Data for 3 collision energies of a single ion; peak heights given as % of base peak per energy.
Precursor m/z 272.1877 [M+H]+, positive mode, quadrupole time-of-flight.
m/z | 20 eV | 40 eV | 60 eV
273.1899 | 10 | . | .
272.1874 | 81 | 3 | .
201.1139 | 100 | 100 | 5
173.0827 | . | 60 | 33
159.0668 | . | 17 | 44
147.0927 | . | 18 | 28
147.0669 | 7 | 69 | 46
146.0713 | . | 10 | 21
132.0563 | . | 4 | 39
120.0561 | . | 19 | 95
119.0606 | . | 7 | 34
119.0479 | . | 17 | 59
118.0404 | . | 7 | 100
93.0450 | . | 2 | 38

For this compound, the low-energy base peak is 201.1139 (C11H13N4+) and the high-energy base peak is 118.0404 (C6H4N3+).
{"fragments": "201.1139 C11H13N4+, 173.0827 C9H9N4+, 159.0668 C8H7N4+, 147.0669 C7H7N4+, 146.0713 C8H8N3+, 132.0563 C7H6N3+, 120.0561 C6H6N3+, 119.0479 C6H5N3+", "formula": "C15H21N5", "smiles": "c1cn2nc(N3CCCC(N4CCCC4)C3)ccc2n1"}
